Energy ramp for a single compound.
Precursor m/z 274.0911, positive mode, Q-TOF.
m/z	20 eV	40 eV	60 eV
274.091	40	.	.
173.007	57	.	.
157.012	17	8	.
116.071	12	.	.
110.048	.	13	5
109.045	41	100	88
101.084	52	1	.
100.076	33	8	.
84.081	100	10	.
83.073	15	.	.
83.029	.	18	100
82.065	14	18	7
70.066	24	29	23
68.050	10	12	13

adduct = [M+H]+
formula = C12H16FNO3S
smiles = Cc1cc(S(=O)(=O)N(CCO)C2CC2)ccc1F
